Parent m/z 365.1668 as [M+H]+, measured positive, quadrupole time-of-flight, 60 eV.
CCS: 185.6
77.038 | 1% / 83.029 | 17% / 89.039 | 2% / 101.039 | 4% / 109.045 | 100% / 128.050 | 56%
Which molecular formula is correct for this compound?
C22H21FN2O2
Peak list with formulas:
128.050 C9H6N+; 109.045 C7H6F+
Which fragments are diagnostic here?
109.045 = fluorobenzyl
Structural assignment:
O=C(c1ccc2ccccc2n1)N(Cc1cccc(F)c1)CC1CCCO1
